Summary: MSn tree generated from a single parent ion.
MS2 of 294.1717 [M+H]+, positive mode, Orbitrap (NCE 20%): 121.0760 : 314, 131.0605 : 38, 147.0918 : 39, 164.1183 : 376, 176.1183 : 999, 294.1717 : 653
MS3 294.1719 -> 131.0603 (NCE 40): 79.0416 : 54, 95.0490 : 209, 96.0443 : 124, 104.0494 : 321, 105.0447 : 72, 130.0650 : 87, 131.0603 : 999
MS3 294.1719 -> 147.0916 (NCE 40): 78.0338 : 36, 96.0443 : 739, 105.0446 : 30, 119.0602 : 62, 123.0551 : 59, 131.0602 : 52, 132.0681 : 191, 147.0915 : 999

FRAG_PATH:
C17H20N5+ -(C9H13N3)-> C8H7N2+
C17H20N5+ -(C8H9N3)-> C9H11N2+
- What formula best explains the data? C17H19N5
- To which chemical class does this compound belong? Piperazines
- Candidate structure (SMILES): c1ccc(N2CCN(Cc3nc4ccccc4[nH]3)CC2)nc1
